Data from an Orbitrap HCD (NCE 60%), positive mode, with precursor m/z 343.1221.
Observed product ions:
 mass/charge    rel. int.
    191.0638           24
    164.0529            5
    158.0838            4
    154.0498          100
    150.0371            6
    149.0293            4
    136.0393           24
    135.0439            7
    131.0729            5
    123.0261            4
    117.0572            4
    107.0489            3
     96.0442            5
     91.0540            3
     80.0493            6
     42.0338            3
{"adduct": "[M+H]+", "candidate_formulas": "C17H18N4O2S (-0.7 ppm), C13H21ClF2N2O4 (-2.8 ppm), C16H22O6S (+3.3 ppm); 37 CHNOPSFCl formulas within 5 ppm", "formula": "C17H18N4O2S", "precursor_ion": "C17H19N4O2S+", "fragments": "191.0638 C10H11N2S+; 136.0393 C7H6NO2+; 80.0493 C5H6N+", "smiles": "Cn1cc(-c2ccc(CCNC(=O)c3cccn(C)c3=O)s2)cn1"}
